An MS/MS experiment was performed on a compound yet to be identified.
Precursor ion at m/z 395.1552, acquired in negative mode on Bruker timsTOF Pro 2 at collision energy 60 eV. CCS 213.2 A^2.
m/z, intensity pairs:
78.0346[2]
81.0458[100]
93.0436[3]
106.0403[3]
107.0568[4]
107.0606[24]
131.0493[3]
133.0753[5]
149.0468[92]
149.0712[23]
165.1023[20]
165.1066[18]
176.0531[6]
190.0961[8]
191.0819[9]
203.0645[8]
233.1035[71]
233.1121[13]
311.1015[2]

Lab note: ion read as [M-H]-, so M = 395.1552 + 1.0073 = 396.1625 Da.
118 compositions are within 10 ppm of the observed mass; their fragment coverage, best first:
C18H25FN4O3S -1.7 ppm, 100%
C21H24N4O2S +1.2 ppm, 99%
C11H22F2N10O2S +2.2 ppm, 99%
Equal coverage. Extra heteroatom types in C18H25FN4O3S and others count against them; C21H24N4O2S stands (+1.2 ppm, RDBE 12).
Main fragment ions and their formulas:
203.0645 C11H11N2S-, loss of C10H12N2O2
191.0819 C10H11N2O2-, loss of C11H12N2S
190.0961 C10H12N3O-, loss of C11H11NOS
165.1023 C9H13N2O-, loss of C12H10N2OS
149.0712 C8H9N2O-, loss of C13H14N2OS
107.0606 C6H7N2-, loss of C15H16N2O2S
81.0458 C4H5N2-, loss of C17H18N2O2S
Formula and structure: C21H24N4O2S; C(=O)(Nc1nc(-c2ccc(C)cc2)c(C)s1)c1cnn(C2CCOCC2)c1C
